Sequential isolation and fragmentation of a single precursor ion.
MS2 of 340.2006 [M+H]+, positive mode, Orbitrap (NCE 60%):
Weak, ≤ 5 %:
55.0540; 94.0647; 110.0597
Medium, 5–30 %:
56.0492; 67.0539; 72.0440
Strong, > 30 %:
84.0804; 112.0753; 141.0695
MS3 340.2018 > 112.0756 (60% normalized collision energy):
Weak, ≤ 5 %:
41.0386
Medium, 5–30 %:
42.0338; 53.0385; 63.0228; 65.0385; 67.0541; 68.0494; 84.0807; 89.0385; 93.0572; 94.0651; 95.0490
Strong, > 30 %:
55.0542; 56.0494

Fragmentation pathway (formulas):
C20H26N3O2+ -(C14H16N2O)-> C6H10NO+
{"formula": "C20H25N3O2", "smiles": "CN(C)C(=O)N1CCC(C(=O)NCc2cccc3ccccc23)CC1"}
